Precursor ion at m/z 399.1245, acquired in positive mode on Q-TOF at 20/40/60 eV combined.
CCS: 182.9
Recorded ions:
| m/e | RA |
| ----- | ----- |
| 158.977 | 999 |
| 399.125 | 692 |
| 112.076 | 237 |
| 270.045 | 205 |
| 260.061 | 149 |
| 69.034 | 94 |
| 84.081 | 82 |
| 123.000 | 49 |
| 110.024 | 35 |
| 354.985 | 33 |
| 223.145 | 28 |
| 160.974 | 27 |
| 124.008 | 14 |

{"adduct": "[M+H]+", "fragments": "270.045 C13H14Cl2NO+, 260.061 C12H16Cl2NO+, 158.977 C7H5Cl2+, 112.076 C6H10NO+, 69.034 C4H5O+", "diagnostic_ions": "84.081 = tetrahydropyridinium (piperidine type)", "formula": "C19H24Cl2N2O3", "groups": "amide, lactam, benzene ring, piperidine, aryl chloride", "smiles": "CC1CC(=O)NC(C(=O)N2CCC(OCc3ccc(Cl)c(Cl)c3)CC2)C1"}
